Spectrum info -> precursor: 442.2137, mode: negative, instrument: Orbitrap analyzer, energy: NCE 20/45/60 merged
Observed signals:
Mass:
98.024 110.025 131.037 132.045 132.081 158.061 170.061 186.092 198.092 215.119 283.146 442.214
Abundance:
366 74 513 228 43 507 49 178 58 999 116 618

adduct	[M-H]-
neutral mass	443.2209
precursor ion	C27H28N3O3-
fragments	283.146 C17H19N2O2-, 215.119 C13H15N2O-, 186.092 C12H12NO-, 158.061 C10H8NO-, 132.045 C8H6NO-, 131.037 C8H5NO-, 110.025 C5H4NO2-, 98.024 C4H4NO2-
formula	C27H29N3O3
rdbe	15
groups	amide; lactam; benzene ring; piperidine
smiles	O=C1Nc2ccccc2C1C1CCN(C(=O)C2CC(=O)N(c3ccc4c(c3)CCC4)C2)CC1
